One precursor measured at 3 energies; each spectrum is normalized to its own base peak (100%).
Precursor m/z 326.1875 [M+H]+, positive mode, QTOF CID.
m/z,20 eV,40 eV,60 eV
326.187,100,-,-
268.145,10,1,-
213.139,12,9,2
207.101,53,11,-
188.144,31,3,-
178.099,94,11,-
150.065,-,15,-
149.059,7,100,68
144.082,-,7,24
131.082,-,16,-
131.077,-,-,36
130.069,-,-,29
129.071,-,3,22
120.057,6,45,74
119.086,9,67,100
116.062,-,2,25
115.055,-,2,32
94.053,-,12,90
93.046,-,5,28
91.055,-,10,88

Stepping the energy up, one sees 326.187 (C19H24N3O2+) lose its lead to 119.086 (C9H11+).
- MS2 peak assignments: 268.145 C16H18N3O+, 207.101 C10H13N3O2+, 188.144 C13H18N+, 178.099 C9H12N3O+, 144.082 C10H10N+, 129.071 C10H9+, 120.057 C6H6N3+, 119.086 C9H11+
- Based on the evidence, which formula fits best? C19H23N3O2
- What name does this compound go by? 2-(2,5-dimethylphenyl)-5-methyl-4-(6-methylpyridazine-3-carbonyl)morpholine
- What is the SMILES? C1(C)COC(c2cc(C)ccc2C)CN1C(=O)c1ccc(C)nn1
